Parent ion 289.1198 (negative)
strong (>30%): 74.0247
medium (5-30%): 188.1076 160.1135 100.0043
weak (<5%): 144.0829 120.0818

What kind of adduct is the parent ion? [M-H]-. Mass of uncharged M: 290.1267. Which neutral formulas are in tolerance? C15H18N2O4 (+1.4 ppm), C11H22F3O3P (+4.2 ppm), C13H15FN6O (-7.1 ppm); 28 CHNOPSFCl formulas within 10 ppm. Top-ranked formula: C15H18N2O4. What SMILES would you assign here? Cc1cc(C)cc(N2CCC(C(=O)NCC(=O)O)C2=O)c1. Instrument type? Bruker timsTOF Pro 2. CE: 40 eV. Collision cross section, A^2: 174.7.
